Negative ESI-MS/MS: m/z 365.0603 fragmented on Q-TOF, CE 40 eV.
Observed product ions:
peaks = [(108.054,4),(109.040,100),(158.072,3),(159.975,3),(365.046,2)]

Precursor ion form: [M-H]-. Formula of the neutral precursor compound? C16H16Cl2N4O2. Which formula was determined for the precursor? C16H15Cl2N4O2-. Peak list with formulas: 109.040 C5H5N2O-. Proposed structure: Cn1nc(C(=O)NC2CCN(c3ccc(Cl)cc3Cl)C2)ccc1=O.
